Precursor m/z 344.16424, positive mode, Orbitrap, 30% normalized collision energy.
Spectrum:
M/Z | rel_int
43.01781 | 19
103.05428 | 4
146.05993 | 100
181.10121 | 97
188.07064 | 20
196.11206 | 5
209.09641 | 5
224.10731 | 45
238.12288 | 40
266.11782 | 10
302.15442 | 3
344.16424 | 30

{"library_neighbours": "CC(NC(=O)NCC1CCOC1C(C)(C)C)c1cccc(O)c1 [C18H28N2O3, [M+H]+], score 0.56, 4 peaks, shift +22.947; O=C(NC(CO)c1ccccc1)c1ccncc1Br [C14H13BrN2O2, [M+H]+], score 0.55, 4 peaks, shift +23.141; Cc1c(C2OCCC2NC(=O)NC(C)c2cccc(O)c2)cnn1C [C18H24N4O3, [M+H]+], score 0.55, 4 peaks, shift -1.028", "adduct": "[M+H]+", "candidate_formulas": "C23H21NO2 (-0.8 ppm), C18H21F4NO (+3.0 ppm), C16H18FN7O (+3.7 ppm), C9H26N7O3PS (+4.1 ppm); 26 CHNOPSFCl formulas within 5 ppm", "formula": "C23H21NO2", "rdbe": "14", "smiles": "CC(=O)c1cccc(NC(=O)C(C)(c2ccccc2)c2ccccc2)c1"}
